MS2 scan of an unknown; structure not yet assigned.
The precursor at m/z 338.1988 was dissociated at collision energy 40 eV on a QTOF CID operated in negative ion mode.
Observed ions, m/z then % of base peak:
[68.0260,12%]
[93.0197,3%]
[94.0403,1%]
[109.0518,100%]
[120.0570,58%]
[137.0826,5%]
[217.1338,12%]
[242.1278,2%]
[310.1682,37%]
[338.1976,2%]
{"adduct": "[M-H]-", "formula": "C19H25N5O", "smiles": "CC1CN(Cc2ccccc2)CC1C(=O)NC1(c2nnc[nH]2)CCC1", "name": "(3S,4S)-1-benzyl-4-methyl-N-[1-(4H-1,2,4-triazol-3-yl)cyclobutyl]pyrrolidine-3-carboxamide"}
